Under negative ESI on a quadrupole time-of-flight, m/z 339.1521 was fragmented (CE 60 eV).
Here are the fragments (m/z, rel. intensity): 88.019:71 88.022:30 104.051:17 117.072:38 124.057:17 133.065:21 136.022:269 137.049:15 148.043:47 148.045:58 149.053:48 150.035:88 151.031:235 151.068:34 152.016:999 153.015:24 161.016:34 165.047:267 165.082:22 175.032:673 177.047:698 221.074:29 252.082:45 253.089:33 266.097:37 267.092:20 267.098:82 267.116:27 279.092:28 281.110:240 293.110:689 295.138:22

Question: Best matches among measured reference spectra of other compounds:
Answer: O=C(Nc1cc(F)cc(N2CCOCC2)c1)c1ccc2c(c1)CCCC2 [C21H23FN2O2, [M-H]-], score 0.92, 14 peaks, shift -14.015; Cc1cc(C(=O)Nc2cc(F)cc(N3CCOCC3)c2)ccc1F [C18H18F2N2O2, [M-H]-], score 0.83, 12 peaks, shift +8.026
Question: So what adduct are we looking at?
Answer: [M-H]-
Question: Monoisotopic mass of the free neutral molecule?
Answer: 340.1587
Question: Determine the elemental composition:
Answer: C20H21FN2O2
Question: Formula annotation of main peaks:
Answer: 293.110 C18H14FN2O-; 281.110 C17H14FN2O-; 177.047 C9H6FN2O-; 175.032 C9H4FN2O-; 165.047 C8H6FN2O-; 151.031 C7H4FN2O-; 136.022 C7H3FNO-; 88.019 C6H2N-
Question: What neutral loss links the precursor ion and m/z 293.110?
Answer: C2H6O
Question: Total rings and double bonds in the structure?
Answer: 11
Question: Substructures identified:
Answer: amide, aniline nitrogen, benzene ring, morpholine, aryl fluoride
Question: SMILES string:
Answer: O=C(Nc1cc(F)cc(N2CCOCC2)c1)c1ccc2c(c1)CCC2
Question: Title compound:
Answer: N-[3-fluoro-5-(morpholin-4-yl)phenyl]-2,3-dihydro-1H-indene-5-carboxamide
